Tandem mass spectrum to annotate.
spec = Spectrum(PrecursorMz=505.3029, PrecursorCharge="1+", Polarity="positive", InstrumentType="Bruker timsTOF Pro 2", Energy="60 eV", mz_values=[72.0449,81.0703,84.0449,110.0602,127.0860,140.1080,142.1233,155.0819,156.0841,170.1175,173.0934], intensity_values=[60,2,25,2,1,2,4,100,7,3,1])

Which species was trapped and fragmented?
[2M+H]+
Anyone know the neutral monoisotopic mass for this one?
252.1474
Which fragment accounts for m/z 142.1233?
C8H16NO+
Write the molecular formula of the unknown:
C13H20N2O3
Exam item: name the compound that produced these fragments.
(5S)-5-(3-cyclopropyl-3-methylmorpholine-4-carbonyl)pyrrolidin-2-one
Structure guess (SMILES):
CC1(C2CC2)COCCN1C(=O)C1CCC(=O)N1
